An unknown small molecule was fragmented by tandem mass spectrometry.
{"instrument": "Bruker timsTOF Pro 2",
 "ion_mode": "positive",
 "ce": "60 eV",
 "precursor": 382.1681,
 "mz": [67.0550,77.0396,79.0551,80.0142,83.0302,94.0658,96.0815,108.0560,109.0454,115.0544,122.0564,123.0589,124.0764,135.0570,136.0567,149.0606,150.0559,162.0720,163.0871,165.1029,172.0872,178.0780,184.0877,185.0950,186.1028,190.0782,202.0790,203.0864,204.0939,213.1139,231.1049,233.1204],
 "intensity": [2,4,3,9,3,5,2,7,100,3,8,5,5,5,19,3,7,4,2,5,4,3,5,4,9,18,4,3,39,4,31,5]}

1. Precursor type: [M+H]+
2. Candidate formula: C20H20FN5O2
3. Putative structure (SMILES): O=C(c1onc2c1CCCC2)N1CCn2c(Cc3ccccc3F)nnc2C1
